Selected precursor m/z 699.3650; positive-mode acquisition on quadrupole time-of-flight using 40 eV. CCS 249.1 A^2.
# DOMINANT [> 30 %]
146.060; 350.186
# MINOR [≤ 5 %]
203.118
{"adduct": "[2M+H]+", "formula": "C21H23N3O2", "fragments": "350.186 C21H24N3O2+, 146.060 C9H8NO+", "smiles": "COc1ccc(CNC2CCN(C(=O)Cc3ccccc3)C2)cc1C#N", "name": "2-methoxy-5-({[1-(2-phenylacetyl)pyrrolidin-3-yl]amino}methyl)benzonitrile"}
